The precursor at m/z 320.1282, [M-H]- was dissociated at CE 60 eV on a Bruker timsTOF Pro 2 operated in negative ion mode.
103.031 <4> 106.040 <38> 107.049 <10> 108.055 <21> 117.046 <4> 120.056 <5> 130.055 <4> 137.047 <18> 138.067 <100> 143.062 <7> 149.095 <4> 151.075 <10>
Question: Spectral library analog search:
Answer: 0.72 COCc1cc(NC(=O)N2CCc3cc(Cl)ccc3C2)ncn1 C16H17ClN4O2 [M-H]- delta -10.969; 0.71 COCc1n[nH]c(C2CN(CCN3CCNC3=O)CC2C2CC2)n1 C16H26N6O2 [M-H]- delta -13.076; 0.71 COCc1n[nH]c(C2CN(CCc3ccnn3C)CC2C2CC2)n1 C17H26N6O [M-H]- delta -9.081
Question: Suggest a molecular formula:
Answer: C15H20ClN5O
Question: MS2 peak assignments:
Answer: 143.062 C9H7N2-; 138.067 C6H8N3O-; 137.047 C5H5N4O-; 108.055 C5H6N3-; 106.040 C5H4N3-
Question: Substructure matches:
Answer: methoxy, tertiary amine, pyridine, piperidine, aryl chloride
Question: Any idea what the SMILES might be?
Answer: COCc1n[nH]c(C2CCCCN2Cc2ccncc2Cl)n1
